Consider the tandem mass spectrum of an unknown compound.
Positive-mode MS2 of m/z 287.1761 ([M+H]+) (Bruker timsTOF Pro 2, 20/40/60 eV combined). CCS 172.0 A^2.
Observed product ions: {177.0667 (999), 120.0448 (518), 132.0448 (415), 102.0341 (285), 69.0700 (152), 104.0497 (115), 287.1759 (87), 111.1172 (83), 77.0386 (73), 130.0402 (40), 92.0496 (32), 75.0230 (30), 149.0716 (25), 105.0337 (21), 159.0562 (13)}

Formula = C17H22N2O2
Smiles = O(CC(=O)NC1CCCCCCC1)c1ccccc1C#N
Name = 2-(2-cyanophenoxy)-N-cyclooctylacetamide
